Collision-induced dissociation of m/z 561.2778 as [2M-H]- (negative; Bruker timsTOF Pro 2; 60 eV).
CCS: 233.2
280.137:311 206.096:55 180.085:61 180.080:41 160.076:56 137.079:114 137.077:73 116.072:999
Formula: C15H20FNO3. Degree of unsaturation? 6. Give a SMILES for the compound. CCC(C(=O)NC(C)C(C)C(=O)O)c1ccc(F)cc1.
